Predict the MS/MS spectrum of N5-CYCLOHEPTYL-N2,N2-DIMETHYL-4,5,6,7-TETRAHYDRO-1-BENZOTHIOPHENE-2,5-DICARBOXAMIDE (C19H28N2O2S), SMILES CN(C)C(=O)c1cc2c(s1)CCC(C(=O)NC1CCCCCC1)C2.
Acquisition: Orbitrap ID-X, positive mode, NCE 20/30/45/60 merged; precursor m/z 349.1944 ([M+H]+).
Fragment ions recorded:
55.0540:0.15;
72.0441:0.89;
97.1009:0.04;
114.1275:0.12;
130.0682:0.02;
137.0417:0.04;
163.0210:0.21;
180.0841:0.04;
191.0161:0.05;
208.0429:0.06;
208.0792:0.38;
236.0742:0.06;
253.1007:0.55;
262.1264:0.02;
304.1370:0.09;
349.1940:1.00
